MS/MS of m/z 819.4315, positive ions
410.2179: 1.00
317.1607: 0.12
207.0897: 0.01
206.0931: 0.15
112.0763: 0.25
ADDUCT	[2M+H]+
FORMULA	C22H27N5O3
FRAGMENTS	410.2179 C22H28N5O3+, 206.0931 C10H12N3O2+, 112.0763 C6H10NO+
NAME	N4-[6-(morpholin-4-yl)pyridin-3-yl]-N1-phenylpiperidine-1,4-dicarboxamide
SMILES	O=C(Nc1ccc(N2CCOCC2)nc1)C1CCN(C(=O)Nc2ccccc2)CC1
INSTRUMENT	Bruker timsTOF Pro 2
COLLISION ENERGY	stepped 20/40/60 eV
CCS	278.6
